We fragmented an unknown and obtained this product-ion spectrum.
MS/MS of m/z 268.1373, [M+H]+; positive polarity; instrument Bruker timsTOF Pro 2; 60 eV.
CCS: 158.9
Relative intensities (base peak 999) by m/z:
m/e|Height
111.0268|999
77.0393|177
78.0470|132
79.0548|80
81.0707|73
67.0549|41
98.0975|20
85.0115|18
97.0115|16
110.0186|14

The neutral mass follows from [M+H]+ as 268.1373 - 1.0073 = 267.1300 Da.
Candidates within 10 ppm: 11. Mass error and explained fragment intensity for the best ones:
C14H21NO2S +2.7 ppm, 100%
C10H21NO7 -6.7 ppm, 66%
C11H19F2NO4 +6.8 ppm, 95%
C7H18FN7OS +8.5 ppm, 100%
Tied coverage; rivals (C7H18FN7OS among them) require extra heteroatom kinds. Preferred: C14H21NO2S, +2.7 ppm, RDBE 5.
Taking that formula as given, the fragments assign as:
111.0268 C6H7S+, loss of C8H15NO2
81.0707 C6H9+, loss of C8H13NO2S
79.0548 C6H7+, loss of C8H15NO2S
78.0470 C6H6+, loss of C8H16NO2S
77.0393 C6H5+, loss of C8H17NO2S
67.0549 C5H7+, loss of C9H15NO2S
Compound: Cc1ccc(CCC(=O)NC2(CO)CCCC2)s1; Formula: C14H21NO2S
